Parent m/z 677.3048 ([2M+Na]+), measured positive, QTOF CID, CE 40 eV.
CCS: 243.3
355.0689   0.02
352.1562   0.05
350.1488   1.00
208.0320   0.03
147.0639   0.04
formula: C18H21N3O3
smiles: O=C(c1c[nH]nc1C1CCOCC1)N1CC(CO)c2ccccc21
name: {1-[3-(oxan-4-yl)-1H-pyrazole-4-carbonyl]-2,3-dihydro-1H-indol-3-yl}methanol
